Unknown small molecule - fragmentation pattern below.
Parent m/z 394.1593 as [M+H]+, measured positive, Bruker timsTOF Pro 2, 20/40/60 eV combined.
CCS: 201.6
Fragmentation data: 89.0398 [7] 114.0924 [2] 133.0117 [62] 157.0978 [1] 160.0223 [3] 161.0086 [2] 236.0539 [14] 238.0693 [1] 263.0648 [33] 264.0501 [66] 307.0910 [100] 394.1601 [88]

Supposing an [M+H]+ ion, M works out to 394.1593 - 1.0073 = 393.1520 Da.
117 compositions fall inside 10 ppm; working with C22H23N3O2S (+2.4 ppm; RDBE 13).
Interpretation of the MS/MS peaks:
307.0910 C18H15N2OS+, loss of morpholine (C4H9NO)
264.0501 C16H10NOS+, loss of C6H14N2O
263.0648 C16H11N2S+, loss of C6H13NO2
236.0539 C15H10NS+, loss of C7H14N2O2
160.0223 C9H6NS+, loss of C13H18N2O2
Q: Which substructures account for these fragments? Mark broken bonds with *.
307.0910 *CCNC(=O)c1sc(-c2ccccc2)nc1-c1ccccc1
264.0501 *C(=O)c1sc(-c2ccccc2)nc1-c1ccccc1
236.0539 *c1sc(-c2ccccc2)nc1-c1ccccc1
Conclusion: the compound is O=C(NCCN1CCOCC1)c1sc(-c2ccccc2)nc1-c1ccccc1, formula C22H23N3O2S.
